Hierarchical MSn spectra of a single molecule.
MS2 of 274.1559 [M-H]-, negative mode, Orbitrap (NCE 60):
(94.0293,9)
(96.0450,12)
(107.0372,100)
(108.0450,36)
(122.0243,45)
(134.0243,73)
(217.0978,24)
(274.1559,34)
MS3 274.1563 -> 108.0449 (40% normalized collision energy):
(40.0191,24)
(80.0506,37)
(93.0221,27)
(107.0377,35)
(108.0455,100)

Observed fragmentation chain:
C15H20N3O2- -(C9H14N2O)-> C6H6NO-
Question: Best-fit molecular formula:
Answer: C15H21N3O2
Question: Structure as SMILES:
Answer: CN1CC2CN(C(=O)Cc3cncc(O)c3)CC2(C)C1
Question: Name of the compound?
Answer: rac-1-[(3aR,6aS)-3a,5-dimethyl-octahydropyrrolo[3,4-c]pyrrol-2-yl]-2-(5-hydroxypyridin-3-yl)ethan-1-one
